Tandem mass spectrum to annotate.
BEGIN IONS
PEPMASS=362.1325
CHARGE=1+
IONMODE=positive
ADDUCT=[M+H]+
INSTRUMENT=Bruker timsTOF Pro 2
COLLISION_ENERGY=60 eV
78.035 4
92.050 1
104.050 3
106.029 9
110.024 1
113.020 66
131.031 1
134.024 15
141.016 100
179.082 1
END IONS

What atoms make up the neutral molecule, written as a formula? C18H17F2N3O3. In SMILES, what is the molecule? CN(C)C(=O)c1ncoc1C1C2CC1N(C(=O)c1cc(F)ccc1F)C2. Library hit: 5-[2-(2,5-difluorobenzoyl)-2-azabicyclo[2.1.1]hexan-5-yl]-N,N-dimethyl-1,3-oxazole-4-carboxamide.
